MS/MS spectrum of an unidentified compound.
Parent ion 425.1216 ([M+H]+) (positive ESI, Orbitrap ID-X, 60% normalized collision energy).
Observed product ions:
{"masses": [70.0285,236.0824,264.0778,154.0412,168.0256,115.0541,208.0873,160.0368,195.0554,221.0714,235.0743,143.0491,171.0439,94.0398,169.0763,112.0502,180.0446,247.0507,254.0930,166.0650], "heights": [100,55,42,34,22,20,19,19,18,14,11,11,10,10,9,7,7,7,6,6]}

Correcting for [M+H]+, the parent compound comes out at 425.1216 - 1.0073 = 424.1143 Da.
formula_candidates=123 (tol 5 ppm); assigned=C22H15F3N4O2; error=-0.9 ppm; rdbe=16
Formulas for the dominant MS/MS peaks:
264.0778 C15H10N3O2+, loss of C7H6F3N
221.0714 C14H9N2O+, loss of C8H7F3N2O
208.0873 C13H10N3+, loss of C9H6F3NO2
171.0439 C11H7O2+, loss of C11H9F3N4
168.0256 C8H4F2NO+, loss of C14H12FN3O
160.0368 C7H5F3N+, loss of C15H11N3O2
143.0491 C10H7O+, loss of C12H9F3N4O
115.0541 C9H7+, loss of C13H9F3N4O2
94.0398 C4H4N3+, loss of C18H12F3NO2
Interpreted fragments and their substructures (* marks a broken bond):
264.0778 *C(=O)c1cccc2cc(Oc3ccnc(N)n3)ccc12
221.0714 *c1nccc(Oc2ccc3c(*)cccc3c2)n1
171.0439 *Oc1ccc2c(C(*)=O)cccc2c1
160.0368 *Nc1cccc(C(F)(F)F)c1
This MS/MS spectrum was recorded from Nc1nccc(Oc2ccc3c(C(=O)Nc4cccc(C(F)(F)F)c4)cccc3c2)n1, which has the formula C22H15F3N4O2.
